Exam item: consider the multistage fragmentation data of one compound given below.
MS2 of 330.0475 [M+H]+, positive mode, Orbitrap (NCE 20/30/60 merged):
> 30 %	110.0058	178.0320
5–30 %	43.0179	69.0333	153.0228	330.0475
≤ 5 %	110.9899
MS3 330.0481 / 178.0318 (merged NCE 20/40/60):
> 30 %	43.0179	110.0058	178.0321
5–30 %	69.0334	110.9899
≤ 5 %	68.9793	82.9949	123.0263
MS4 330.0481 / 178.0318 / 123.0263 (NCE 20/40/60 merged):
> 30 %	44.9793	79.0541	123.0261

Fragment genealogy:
C14H12N5OS2+, minus C5H4N4S gives C9H8NOS+, minus C2HNO gives C7H7S+
Deduce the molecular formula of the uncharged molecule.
C14H11N5OS2
Translate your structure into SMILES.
c1nc2ncnc(SCc3nc(-c4cccs4)oc3C)c2[nH]1
